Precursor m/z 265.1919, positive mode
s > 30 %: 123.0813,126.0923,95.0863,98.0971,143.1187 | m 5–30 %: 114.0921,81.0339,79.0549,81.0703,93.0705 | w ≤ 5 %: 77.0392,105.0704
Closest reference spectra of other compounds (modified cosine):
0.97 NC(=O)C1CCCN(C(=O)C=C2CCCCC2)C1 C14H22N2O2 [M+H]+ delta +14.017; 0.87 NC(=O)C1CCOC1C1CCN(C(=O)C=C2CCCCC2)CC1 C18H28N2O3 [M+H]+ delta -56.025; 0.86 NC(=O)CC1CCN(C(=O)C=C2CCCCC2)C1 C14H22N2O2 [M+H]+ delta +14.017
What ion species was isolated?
[M+H]+
Neutral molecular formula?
C15H24N2O2
Identify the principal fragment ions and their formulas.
126.0923 C7H12NO+, 123.0813 C8H11O+, 95.0863 C7H11+
Neutral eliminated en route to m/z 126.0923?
C8H13NO
SMILES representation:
CC1CCC(C(N)=O)CN1C(=O)C=C1CCCCC1
Which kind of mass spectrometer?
Bruker timsTOF Pro 2
Energy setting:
40 eV
CCS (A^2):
164.2
